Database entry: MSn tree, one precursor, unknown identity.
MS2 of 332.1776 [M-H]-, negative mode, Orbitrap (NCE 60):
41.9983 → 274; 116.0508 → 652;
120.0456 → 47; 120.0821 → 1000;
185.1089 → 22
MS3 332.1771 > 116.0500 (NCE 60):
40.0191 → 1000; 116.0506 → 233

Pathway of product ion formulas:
C21H22N3O- -(C13H16N2O)-> C8H6N-
1. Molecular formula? C21H23N3O
2. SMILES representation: CCc1ccc(NC(=O)N2CCCC2C(C#N)c2ccccc2)cc1
